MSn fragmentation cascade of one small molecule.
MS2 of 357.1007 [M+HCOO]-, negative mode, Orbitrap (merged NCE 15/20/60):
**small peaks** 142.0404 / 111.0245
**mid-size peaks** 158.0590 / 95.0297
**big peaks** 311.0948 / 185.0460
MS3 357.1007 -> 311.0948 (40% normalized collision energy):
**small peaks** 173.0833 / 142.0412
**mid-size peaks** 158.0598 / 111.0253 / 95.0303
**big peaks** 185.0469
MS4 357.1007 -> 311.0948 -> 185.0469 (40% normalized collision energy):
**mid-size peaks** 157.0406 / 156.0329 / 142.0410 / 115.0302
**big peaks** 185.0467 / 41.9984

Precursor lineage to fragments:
C17H14FN4O4- -(CH2O2)-> C16H12FN4O2- -(C7H7FO)-> C9H5N4O-
FORMULA	C16H13FN4O2
SMILES	COc1ccc(F)cc1C(=O)Nc1cccc(-c2ncn[nH]2)c1
